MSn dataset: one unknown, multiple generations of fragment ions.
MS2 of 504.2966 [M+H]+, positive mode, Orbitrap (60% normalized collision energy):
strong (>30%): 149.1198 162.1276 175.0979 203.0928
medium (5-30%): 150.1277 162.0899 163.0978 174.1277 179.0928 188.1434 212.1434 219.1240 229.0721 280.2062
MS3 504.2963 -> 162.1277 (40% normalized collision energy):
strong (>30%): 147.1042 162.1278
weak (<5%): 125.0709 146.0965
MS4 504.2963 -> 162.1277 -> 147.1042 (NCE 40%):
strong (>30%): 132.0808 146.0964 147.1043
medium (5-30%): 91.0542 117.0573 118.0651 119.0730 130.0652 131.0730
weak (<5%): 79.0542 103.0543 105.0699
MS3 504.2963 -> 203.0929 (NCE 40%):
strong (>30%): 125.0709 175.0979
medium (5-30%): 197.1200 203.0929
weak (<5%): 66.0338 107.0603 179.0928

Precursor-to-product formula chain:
C29H38N5O3+ -(C18H22N4O3)-> C11H16N+ -(CH3)-> C10H13N+
C29H38N5O3+ -(C19H27NO2)-> C10H11N4O+
- Formula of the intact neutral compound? C29H37N5O3
- Chemical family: Organoheterocyclic compounds / Triazolopyrimidines
- Which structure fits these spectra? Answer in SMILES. CCc1cc(CCC2(C3CCCC3)CC(O)=C(Cc3nc4nc(C)cc(C)n4n3)C(=O)O2)cc(CC)n1
- Proposed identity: Filibuvir
